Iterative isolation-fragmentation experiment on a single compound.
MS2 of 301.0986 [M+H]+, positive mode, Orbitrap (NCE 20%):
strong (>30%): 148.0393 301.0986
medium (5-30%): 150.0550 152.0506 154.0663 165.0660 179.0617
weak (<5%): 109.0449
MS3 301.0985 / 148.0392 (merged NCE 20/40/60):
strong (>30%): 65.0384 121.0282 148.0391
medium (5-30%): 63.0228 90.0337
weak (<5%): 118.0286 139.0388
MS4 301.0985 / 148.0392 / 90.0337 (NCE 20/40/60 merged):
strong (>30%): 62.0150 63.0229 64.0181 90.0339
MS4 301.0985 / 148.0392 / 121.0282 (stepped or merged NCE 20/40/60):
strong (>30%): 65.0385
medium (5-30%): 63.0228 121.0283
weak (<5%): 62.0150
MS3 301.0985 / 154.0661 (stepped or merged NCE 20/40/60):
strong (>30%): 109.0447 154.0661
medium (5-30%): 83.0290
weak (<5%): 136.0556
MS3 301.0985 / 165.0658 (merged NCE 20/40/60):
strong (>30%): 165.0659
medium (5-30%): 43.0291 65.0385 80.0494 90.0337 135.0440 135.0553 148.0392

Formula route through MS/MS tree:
C16H14FN2O3+, minus C8H8FNO gives C8H6NO2+, minus C2H2O2 gives C6H4N+
C16H14FN2O3+, minus C8H8FNO gives C8H6NO2+, minus CHN gives C7H5O2+
C16H14FN2O3+, minus C8H5NO2 gives C8H9FNO+
C16H14FN2O3+, minus C8H5FO gives C8H9N2O2+
Q: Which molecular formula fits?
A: C16H13FN2O3
Q: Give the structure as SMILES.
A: C(C(=O)NN=Cc1ccc2c(c1)OCO2)c1ccc(F)cc1
